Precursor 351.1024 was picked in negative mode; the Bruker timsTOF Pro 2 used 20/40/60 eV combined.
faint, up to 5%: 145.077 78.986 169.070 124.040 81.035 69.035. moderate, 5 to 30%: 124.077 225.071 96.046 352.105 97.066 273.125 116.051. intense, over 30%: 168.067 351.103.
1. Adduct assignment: [M-H]-
2. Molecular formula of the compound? C16H20N2O5S
3. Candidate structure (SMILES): CS(=O)(=O)N1CCN(C(=O)C2CC(C(=O)O)C2)Cc2ccccc21
4. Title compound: 3-(1-methanesulfonyl-2,3,4,5-tetrahydro-1H-1,4-benzodiazepine-4-carbonyl)cyclobutane-1-carboxylic acid
